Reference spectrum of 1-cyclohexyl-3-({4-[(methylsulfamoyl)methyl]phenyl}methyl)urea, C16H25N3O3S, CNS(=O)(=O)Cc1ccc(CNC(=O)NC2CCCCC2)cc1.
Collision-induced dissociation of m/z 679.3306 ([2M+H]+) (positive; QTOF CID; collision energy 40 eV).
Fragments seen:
large (30-100%): 245.165; 340.169; 222.086 | medium (5-30%): 120.082 | small (0-5%): 121.065; 100.113
Collision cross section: 249.2
